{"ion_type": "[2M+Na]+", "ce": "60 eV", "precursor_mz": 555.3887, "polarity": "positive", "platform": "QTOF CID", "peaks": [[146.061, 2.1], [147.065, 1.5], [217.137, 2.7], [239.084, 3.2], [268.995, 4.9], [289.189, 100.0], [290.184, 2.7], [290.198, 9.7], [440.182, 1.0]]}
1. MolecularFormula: C15H26N2O2
2. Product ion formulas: 289.189 C15H26N2NaO2+
3. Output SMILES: CCC(CC1CC1)NC(=O)N1CCC2(CCOC2)C1
